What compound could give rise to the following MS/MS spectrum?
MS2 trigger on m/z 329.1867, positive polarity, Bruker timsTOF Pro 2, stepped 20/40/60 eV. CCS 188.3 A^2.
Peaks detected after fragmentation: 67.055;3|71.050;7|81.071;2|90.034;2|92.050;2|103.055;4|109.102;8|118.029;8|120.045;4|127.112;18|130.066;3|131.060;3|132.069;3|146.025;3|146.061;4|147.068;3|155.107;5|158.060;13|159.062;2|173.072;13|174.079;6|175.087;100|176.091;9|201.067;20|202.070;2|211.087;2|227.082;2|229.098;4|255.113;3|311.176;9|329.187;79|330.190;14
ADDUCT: [M+H]+
NEUTRAL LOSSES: H2O (water) to 311.176
FORMULA: C19H24N2O3
RDBE: 9
NAME: rac-(2R,3R)-N-[3-(5-methyl-1,3-oxazol-2-yl)phenyl]-2-(propan-2-yl)oxane-3-carboxamide
SMILES: Cc1cnc(-c2cccc(NC(=O)C3CCCOC3C(C)C)c2)o1
